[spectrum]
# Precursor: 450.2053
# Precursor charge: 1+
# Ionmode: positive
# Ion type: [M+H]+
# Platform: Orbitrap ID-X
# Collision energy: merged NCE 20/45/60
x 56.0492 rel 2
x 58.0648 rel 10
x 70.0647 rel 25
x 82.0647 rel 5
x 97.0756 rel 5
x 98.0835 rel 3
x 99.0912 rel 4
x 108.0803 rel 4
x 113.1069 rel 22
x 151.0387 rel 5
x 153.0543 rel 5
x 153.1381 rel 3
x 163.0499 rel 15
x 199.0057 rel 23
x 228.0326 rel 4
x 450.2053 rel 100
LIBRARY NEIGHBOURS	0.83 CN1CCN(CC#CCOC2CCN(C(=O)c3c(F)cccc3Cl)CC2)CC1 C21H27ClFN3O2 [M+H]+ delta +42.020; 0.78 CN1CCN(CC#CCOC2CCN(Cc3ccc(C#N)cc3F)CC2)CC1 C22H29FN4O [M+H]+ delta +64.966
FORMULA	C22H31N3O5S
PRECURSOR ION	C22H32N3O5S+
FRAGMENTS	199.0057 C8H7O4S+, 113.1069 C6H13N2+, 70.0647 C4H8N+
SMILES	N1(C)CCN(CC#CCOC2CCN(S(=O)(=O)c3ccc4c(c3)OCCO4)CC2)CC1
